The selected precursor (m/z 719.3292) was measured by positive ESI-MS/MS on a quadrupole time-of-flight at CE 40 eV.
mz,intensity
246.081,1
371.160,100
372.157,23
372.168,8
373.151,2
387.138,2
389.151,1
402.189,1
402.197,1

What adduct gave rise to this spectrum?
[2M+Na]+
How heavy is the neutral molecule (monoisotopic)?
348.1685
Determine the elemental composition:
C18H24N2O5
